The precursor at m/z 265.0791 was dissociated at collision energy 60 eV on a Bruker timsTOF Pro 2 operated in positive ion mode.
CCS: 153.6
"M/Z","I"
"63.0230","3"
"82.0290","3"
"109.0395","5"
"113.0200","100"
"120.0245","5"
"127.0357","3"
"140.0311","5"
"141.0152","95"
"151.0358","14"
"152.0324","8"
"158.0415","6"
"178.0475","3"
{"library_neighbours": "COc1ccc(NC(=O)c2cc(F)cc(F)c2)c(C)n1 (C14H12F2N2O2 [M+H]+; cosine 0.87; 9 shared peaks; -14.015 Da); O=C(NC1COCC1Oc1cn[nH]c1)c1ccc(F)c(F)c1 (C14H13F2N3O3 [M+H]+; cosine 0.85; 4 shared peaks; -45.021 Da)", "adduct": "[M+H]+", "neutral_mass": "264.0710", "candidate_formulas": "C13H10F2N2O2 (+3.0 ppm), C13H13FN2OS (-5.4 ppm), C8H16F3O4P (-7.6 ppm); 29 CHNOPSFCl formulas within 10 ppm", "formula": "C13H10F2N2O2", "fragments": "158.0415 C7H6F2NO+; 141.0152 C7H3F2O+; 140.0311 C7H4F2N+; 120.0245 C7H3FN+; 113.0200 C6H3F2+", "rdbe": "9", "groups": "amide, methoxy, benzene ring, pyridine, aryl fluoride", "smiles": "COc1ccc(NC(=O)c2ccc(F)cc2F)cn1"}
